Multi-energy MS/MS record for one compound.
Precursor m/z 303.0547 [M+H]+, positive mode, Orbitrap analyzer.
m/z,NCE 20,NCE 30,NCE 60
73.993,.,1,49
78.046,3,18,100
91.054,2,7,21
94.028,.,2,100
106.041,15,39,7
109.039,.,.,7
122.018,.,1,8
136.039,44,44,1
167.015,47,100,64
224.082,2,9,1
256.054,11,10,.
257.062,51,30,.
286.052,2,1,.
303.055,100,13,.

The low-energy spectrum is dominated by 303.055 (C13H11N4O3S+), the high-energy spectrum by 94.028 (C5H4NO+).
- For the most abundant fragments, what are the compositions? 257.062 C13H11N3OS+; 256.054 C13H10N3OS+; 167.015 C6H5N3OS+; 136.039 C7H6NO2+; 106.041 C7H6O+; 94.028 C5H4NO+; 91.054 C7H7+; 78.046 C6H6+
- Suggest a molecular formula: C13H10N4O3S
- Can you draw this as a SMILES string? O=[N+]([O-])c1ccc(CSc2n[nH]c(-c3ccco3)n2)cc1
